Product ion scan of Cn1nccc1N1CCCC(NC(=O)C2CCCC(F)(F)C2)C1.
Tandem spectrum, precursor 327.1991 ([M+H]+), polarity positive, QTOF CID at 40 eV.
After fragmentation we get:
**+++ [over 30%]** 164.1187 [C9H14N3+]
**++ [5 to 30%]** 99.0610 [C6H8F+],110.0718 [C5H8N3+],136.0875 [C7H10N3+],181.1452 [C9H17N4+],230.1358 [C12H18F2NO+],307.1937 [C16H24FN4O+],327.2012 [C16H25F2N4O+]
CCS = 177.0
